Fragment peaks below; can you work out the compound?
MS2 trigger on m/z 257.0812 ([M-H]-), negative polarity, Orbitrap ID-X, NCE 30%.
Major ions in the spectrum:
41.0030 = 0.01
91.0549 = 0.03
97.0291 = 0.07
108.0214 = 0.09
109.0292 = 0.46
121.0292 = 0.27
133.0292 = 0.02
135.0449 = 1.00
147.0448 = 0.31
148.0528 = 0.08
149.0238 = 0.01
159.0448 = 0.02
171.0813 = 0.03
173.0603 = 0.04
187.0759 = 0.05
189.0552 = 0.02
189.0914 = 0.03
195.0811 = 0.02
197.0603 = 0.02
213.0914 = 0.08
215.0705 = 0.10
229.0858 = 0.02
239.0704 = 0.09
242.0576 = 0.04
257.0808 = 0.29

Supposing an [M-H]- ion, M works out to 257.0812 + 1.0073 = 258.0885 Da.
Formula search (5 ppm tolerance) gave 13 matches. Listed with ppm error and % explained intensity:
C10H15ClN4O2 +0.5 ppm, 98%
C9H15N4O3P +1.2 ppm, 96%
C15H14O4 -2.8 ppm, 100%
C8H11FN6O3 +3.1 ppm, 91%
Checked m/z 195.0811 again - fits C14H11O- under C15H14O4, nothing fits under C10H15ClN4O2.
Since C15H14O4 explains more fragment intensity than any rival, it was chosen (-2.8 ppm, RDBE 9).
Major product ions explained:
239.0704 C15H11O3-, loss of water (H2O)
215.0705 C13H11O3-, loss of C2H2O
147.0448 C9H7O2-, loss of C6H6O2
135.0449 C8H7O2-, loss of C7H6O2
121.0292 C7H5O2-, loss of C8H8O2
109.0292 C6H5O2-, loss of C9H8O2
108.0214 C6H4O2-, loss of C9H9O2
Parts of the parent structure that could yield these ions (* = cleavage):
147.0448 *C1COc2cc(O)ccc2C1
109.0292 *c1ccc(O)cc1O
108.0214 *c1ccc(O)cc1O
These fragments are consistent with Demethylvestitol, (R)-, C15H14O4 (c1cc(C2COc3cc(O)ccc3C2)c(O)cc1O).
Biosynthetic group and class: Shikimates and Phenylpropanoids; Isoflavonoids
